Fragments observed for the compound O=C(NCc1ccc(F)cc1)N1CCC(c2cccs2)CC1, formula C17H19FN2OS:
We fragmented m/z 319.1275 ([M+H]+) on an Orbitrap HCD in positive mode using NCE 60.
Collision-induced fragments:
55.0540(10) C4H7+ / 56.0492(20) C3H6N+ / 84.0804(50) C5H10N+ / 97.0103(20) C5H5S+ / 109.0445(100) C7H6F+ / 117.0696(7) / 151.0574(10) C9H11S+ / 168.0841(9) C9H14NS+
